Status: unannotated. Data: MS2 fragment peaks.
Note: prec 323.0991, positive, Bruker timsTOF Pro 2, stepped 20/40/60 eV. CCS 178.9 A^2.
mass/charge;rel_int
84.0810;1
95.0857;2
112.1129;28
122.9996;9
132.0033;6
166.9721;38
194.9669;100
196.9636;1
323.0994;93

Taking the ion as [M+H]+, the neutral mass is 323.0991 - 1.0073 = 322.0918 Da.
10 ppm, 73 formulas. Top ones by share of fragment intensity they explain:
C11H16F2N4O3S +2.2 ppm, 99%
C10H18ClF3N2O4 +3.4 ppm, 93%
C16H19ClN2OS +3.6 ppm, 99%
C9H18F3N2O5P +4.0 ppm, 94%
C15H19N2O2PS +4.2 ppm, 99%
Both C16H19ClN2OS and C11H16F2N4O3S annotate the same product ions, yet the formula is C16H19ClN2OS (+3.6 ppm, RDBE 8).
Working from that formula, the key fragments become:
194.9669 C9H4ClOS+, loss of C7H16N2
166.9721 C8H4ClS+, loss of C8H16N2O
132.0033 C8H4S+, loss of C8H16ClN2O
112.1129 C7H14N+, loss of C9H6ClNOS
The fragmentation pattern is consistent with O=C(NCCC1CCCNC1)c1sc2ccccc2c1Cl, formula C16H19ClN2OS.
